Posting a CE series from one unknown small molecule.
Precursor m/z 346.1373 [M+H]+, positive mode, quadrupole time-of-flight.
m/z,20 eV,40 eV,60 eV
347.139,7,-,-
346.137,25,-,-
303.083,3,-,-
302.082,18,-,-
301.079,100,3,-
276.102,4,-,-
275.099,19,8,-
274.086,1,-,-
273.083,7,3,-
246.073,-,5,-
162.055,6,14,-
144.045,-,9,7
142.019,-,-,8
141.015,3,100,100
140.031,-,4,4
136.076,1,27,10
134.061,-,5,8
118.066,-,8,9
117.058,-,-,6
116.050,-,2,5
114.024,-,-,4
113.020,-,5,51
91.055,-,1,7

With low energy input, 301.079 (C16H11F2N2O2+) is the prominent product ion; with high energy input, 141.015 (C7H3F2O+) is.
What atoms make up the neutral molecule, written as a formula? C18H17F2N3O2. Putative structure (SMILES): CCNC(=O)N1CCc2ccc(NC(=O)c3cccc(F)c3F)cc21.
